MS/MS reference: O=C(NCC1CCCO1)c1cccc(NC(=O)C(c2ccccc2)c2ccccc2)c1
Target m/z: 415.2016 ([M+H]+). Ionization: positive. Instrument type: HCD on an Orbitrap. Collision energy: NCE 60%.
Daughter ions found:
strong (>30%): 167.0857 180.0811
medium (5-30%): 120.0445 168.0936 182.0602 208.0760 258.1281 314.1179
